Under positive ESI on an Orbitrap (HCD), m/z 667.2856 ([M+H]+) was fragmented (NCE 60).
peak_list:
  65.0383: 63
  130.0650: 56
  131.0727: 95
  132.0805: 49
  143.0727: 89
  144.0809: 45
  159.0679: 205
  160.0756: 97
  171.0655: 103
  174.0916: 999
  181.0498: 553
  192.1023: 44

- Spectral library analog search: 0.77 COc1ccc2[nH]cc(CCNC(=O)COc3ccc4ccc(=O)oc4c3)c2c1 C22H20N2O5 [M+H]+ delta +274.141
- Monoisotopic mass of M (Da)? 666.2789
- MolecularFormula: C35H42N2O11
- Assign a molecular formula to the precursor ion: C35H43N2O11+
- What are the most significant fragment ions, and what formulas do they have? 181.0498 C9H9O4+; 174.0916 C11H12NO+; 159.0679 C10H9NO+
- Class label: Alkaloids and derivatives / Yohimbine alkaloids
- Compound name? syrosingopine
- Connectivity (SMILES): CCOC(=O)Oc1c(OC)cc(C(=O)OC2CC3CN4CCc5c([nH]c6cc(OC)ccc56)C4CC3C(C(=O)OC)C2OC)cc1OC
